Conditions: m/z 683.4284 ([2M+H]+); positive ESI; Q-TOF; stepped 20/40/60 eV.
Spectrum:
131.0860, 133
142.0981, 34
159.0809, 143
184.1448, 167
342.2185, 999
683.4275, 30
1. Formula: C20H27N3O2
2. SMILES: CC(C)N1C(=O)NC2CN(C(=O)c3ccccc3C3(C)CC3)CCC21
